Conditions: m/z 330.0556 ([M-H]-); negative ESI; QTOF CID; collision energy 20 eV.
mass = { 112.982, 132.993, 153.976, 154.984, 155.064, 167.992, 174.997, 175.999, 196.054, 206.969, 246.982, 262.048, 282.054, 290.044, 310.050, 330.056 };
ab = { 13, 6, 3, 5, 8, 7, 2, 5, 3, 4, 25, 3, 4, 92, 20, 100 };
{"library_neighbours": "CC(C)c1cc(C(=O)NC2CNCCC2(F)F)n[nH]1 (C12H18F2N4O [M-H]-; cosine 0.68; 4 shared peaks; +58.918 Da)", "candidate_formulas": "C13H15F2N3OS2 (+1.3 ppm), C15H11ClFN5O (-2.2 ppm), C11H20F2NO2PS2 (-3.7 ppm); 80 CHNOPSFCl formulas within 10 ppm", "formula": "C13H15F2N3OS2", "fragments": "310.050 C13H13FN3OS2-; 290.044 C13H12N3OS2-; 167.992 C7H3FNOS-; 155.064 C7H11N2S-; 132.993 C5H3F2S-", "rdbe": "7", "smiles": "CC(C)(C)c1nnc(CNC(=O)c2ccsc2C(F)F)s1"}
